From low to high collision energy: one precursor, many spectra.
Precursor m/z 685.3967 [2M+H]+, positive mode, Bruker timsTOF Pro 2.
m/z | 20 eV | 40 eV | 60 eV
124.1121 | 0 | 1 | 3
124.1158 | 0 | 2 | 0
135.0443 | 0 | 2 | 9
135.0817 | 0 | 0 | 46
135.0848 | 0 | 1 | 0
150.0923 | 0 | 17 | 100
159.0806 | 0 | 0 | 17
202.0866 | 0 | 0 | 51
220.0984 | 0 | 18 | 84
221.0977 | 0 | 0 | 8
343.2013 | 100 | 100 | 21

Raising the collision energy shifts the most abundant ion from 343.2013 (C20H27N2O3+) to 150.0923 (C9H12NO+).
- Which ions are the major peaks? 343.2013 C20H27N2O3+; 220.0984 C12H14NO3+; 150.0923 C9H12NO+; 135.0817 C9H11O+
- So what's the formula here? C20H26N2O3
- Name: 1-(1-ethyl-2,5-dimethyl-1H-pyrrole-3-carbonyl)-5-(3-methoxyphenyl)pyrrolidin-3-ol
- Structure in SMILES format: CCn1c(C)cc(C(=O)N2CC(O)CC2c2cccc(OC)c2)c1C
